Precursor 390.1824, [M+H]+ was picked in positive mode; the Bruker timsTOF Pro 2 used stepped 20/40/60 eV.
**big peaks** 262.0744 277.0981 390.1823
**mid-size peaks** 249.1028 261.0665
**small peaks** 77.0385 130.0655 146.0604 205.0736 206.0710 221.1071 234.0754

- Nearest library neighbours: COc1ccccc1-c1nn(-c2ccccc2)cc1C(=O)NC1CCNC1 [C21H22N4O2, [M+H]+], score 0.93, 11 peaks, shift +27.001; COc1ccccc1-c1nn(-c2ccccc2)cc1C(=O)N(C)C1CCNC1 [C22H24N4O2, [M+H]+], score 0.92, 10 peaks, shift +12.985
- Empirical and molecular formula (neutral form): C23H23N3O3
- Formula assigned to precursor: C23H24N3O3+
- Major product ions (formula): 277.0981 C17H13N2O2+, 262.0744 C16H10N2O2+, 261.0665 C16H9N2O2+, 249.1028 C16H13N2O+, 206.0710 C13H8N3+, 77.0385 C6H5+
- Please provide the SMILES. COc1ccccc1-c1nn(-c2ccccc2)cc1C(=O)N1CC(O)(C2CC2)C1
